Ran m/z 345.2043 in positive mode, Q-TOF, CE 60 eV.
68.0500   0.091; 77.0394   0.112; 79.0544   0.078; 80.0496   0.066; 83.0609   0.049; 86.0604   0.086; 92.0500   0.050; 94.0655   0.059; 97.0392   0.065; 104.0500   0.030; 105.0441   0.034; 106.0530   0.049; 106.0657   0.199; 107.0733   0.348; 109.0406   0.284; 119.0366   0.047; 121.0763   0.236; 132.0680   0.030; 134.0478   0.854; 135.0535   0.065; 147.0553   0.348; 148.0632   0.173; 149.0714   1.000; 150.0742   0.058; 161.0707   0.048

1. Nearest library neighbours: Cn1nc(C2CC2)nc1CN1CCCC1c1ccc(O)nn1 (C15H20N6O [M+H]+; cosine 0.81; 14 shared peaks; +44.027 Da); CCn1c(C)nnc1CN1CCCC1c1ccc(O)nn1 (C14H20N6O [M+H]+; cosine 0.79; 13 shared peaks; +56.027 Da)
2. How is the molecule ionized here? [M+H]+
3. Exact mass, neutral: 344.1961
4. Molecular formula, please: C17H24N6O2
5. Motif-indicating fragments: 77.0394 = phenyl
6. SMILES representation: CC(C)N(C)c1cccc(NC(=O)N2CC(O)C(n3ccnn3)C2)c1
